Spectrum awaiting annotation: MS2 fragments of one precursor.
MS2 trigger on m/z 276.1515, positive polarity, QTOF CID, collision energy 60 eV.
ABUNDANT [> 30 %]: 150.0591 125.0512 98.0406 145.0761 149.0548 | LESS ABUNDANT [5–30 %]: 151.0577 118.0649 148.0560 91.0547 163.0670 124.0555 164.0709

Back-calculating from [M+H]+, 276.1515 - 1.0073 yields a neutral mass of 275.1442 Da.
formula_candidates=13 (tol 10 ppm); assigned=C15H18FN3O; error=+3.0 ppm; rdbe=8
Interpretation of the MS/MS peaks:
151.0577 C9H8FO+, loss of C6H11N3
148.0560 C9H7FN+, loss of C6H12N2O
124.0555 C7H7FN+, loss of C8H12N2O
Pretty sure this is CCCC(=O)Nc1ccc(-n2nc(C)cc2C)c(F)c1 - formula checks out as C15H18FN3O.
